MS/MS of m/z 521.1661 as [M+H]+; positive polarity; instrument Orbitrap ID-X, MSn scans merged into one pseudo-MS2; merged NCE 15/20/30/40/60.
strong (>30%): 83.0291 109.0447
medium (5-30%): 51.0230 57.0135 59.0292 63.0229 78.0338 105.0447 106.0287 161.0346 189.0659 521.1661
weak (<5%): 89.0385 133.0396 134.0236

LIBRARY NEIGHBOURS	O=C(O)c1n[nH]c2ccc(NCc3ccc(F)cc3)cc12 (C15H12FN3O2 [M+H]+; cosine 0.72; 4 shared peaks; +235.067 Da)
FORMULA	C27H25FN4O4S
PRECURSOR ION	C27H26FN4O4S+
FRAGMENTS	109.0447 C7H6F+; 106.0287 C6H4NO+; 105.0447 C6H5N2+; 89.0385 C7H5+; 78.0338 C5H4N+
DIAGNOSTIC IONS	109.0447 = fluorobenzyl
SMILES	CCOC(=O)c1ccc(-n2cc(Cc3cnc(OCC)nc3)c(=O)nc2SCc2ccc(F)cc2)cc1
